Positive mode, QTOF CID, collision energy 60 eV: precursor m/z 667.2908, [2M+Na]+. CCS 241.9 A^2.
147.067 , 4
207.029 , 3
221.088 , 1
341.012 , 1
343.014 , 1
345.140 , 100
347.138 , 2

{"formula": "C14H21F3N2O3", "smiles": "N(CCC(F)(F)F)(CC1CC1)C(=O)C1CC(O)CN1C(C)=O"}
